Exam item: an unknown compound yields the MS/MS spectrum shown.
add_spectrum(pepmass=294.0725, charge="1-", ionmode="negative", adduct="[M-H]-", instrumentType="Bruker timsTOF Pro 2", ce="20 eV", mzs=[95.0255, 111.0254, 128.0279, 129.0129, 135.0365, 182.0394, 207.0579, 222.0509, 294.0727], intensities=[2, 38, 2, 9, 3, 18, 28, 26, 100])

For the [M-H]- case the neutral comes to 294.0725 + 1.0073 = 295.0798 Da.
Formula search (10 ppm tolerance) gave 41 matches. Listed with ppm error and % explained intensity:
C8H9F4N7O -2.4 ppm, 100%
C13H14FN3O2S +2.4 ppm, 100%
C8H12F3N7S -9.9 ppm, 100%
Peak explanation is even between C13H14FN3O2S and C8H9F4N7O. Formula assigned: C13H14FN3O2S (+2.4 ppm, RDBE 8).
Fragment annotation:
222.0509 C10H9FN3S-, loss of C3H4O2
182.0394 C7H8N3OS-, loss of C6H5FO
111.0254 C6H4FO-, loss of C7H9N3OS
ID: CCc1nnc(NC(=O)C(C)Oc2ccc(F)cc2)s1  FORMULA: C13H14FN3O2S
